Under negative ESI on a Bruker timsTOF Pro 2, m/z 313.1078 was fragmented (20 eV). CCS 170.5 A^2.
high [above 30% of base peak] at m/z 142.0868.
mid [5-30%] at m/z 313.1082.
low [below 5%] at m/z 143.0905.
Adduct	[M-H]-
Formula	C13H19ClN4O3
Smiles	CC1CC(C(=O)O)CN(C(=O)NCc2nn(C)cc2Cl)C1
